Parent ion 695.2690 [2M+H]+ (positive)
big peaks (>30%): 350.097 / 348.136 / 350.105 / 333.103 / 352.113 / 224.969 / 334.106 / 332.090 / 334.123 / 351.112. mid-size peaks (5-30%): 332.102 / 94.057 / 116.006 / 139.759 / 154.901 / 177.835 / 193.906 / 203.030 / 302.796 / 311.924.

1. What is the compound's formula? C17H21N3O3S
2. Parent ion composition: C34H43N6O6S2+
3. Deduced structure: C(=O)(Nc1cc(S(C)(=O)=O)ccn1)N(C)Cc1c(C)cccc1C
4. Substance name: 3-[(2,6-dimethylphenyl)methyl]-1-(4-methanesulfonylpyridin-2-yl)-3-methylurea
5. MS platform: Bruker timsTOF Pro 2
6. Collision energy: 20 eV
7. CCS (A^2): 243.2
